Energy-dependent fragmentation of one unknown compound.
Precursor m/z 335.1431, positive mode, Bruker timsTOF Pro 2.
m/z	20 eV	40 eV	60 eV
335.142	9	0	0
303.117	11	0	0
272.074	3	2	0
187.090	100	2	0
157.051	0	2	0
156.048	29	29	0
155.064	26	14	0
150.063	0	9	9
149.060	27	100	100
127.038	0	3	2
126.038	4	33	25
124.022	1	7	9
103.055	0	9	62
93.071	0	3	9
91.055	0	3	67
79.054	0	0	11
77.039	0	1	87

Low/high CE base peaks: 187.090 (C8H15N2OS+) / 149.060 (C9H9O2+).
Question: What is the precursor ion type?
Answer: [M+H]+
Question: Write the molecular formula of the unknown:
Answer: C17H22N2O3S
Question: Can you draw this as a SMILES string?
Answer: CCc1cccc(C(=O)N(C)Cc2csc(C(C)OC)n2)c1O
